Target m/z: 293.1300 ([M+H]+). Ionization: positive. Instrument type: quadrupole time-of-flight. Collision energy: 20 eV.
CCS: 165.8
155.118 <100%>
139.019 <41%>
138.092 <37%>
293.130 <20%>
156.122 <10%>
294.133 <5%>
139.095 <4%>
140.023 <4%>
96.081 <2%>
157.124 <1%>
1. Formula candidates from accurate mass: C15H17FN2O3 (+1.4 ppm), C10H21ClN6S (-3.3 ppm), C9H18FN6O2P (+4.9 ppm); 30 CHNOPSFCl formulas within 10 ppm
2. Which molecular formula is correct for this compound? C15H17FN2O3
3. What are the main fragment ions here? 155.118 C8H15N2O+, 139.019 C7H4FO2+, 138.092 C8H12NO+
4. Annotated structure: Cc1noc(C)c1CC(C)NC(=O)c1ccc(F)cc1O
5. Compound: N-[1-(3,5-dimethyl-1,2-oxazol-4-yl)propan-2-yl]-4-fluoro-2-hydroxybenzamide
